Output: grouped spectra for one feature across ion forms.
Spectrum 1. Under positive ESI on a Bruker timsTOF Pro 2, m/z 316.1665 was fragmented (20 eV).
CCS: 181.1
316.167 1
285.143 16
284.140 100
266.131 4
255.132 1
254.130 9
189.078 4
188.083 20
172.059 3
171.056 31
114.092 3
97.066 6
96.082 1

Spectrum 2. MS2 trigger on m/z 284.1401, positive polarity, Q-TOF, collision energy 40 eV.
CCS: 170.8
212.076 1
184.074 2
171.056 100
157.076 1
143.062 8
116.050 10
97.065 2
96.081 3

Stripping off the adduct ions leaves 315.1592 from 316.1665 as [M+H]+, 315.1590 from 284.1401 as [M+H-CH3OH]+.
{"formula": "C17H21N3O3", "fragments": "from the [M+H]+ precursor, 284.140 C16H18N3O2+, 254.130 C15H16N3O+, 188.083 C10H10N3O+, 171.056 C10H7N2O+, 97.066 C6H9O+", "smiles": "COC1(CNC(=O)c2c[nH]c(-c3ccccc3)n2)CCOCC1"}
